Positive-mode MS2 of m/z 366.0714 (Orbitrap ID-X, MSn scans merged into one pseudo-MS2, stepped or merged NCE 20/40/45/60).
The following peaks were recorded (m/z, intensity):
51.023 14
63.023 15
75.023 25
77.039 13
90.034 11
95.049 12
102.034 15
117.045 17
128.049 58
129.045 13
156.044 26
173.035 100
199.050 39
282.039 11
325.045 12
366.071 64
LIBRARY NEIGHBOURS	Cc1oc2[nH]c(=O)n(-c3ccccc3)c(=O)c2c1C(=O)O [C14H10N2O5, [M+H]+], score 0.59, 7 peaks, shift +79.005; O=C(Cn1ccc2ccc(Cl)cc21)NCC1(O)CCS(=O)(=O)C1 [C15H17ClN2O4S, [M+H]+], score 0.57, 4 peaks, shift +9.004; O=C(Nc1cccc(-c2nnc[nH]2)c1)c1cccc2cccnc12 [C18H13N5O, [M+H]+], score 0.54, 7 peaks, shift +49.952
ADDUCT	[M+H]+
FORMULA	C19H12FN3O2S
FRAGMENTS	325.045 C17H10FN2O2S+; 199.050 C11H7N2O2+; 173.035 C9H5N2O2+; 129.045 C8H5N2+; 117.045 C7H5N2+; 102.034 C7H4N+; 90.034 C6H4N+; 77.039 C6H5+
SMILES	CC1=NN=C(c2cc3c(F)cccc3s2)c2cc3oc(=O)[nH]c3cc2C1
NAME	Afizagabar
